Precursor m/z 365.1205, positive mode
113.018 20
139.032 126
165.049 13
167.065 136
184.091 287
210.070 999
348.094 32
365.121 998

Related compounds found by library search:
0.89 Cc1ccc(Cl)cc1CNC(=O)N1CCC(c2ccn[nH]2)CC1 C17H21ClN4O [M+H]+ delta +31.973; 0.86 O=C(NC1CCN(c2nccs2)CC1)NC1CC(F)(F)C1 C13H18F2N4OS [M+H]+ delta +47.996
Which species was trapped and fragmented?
[M+H]+
Theoretical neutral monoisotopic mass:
364.1125
Anyone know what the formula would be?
C17H21ClN4OS
Annotated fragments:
348.094 C17H19ClN3OS+, 210.070 C9H12N3OS+, 139.032 C6H7N2S+
Mass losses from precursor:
H3N (ammonia) to 348.094
Contained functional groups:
urea, benzene ring, piperidine, thiazole, aryl chloride
Predicted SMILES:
C1CN(c2nccs2)CCC1NC(=O)NCc1ccc(Cl)c(C)c1
Which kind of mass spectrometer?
Bruker timsTOF Pro 2
Collision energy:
20 eV
CCS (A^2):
180.0
